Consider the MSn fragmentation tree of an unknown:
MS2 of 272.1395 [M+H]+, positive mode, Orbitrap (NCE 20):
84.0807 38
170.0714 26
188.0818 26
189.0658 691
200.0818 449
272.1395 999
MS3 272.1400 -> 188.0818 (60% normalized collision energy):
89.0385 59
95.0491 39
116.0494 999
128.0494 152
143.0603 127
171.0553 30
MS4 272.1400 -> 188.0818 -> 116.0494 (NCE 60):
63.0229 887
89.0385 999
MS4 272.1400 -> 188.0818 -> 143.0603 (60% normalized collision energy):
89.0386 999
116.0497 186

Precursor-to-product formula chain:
C15H18N3O2+ -(C5H8O)-> C10H10N3O+ -(CH3NO)-> C9H7N2+
Question: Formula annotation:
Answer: C15H17N3O2
Question: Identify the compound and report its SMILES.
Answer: CC1(CNC(=O)c2cnc(-c3ccccc3)[nH]2)COC1
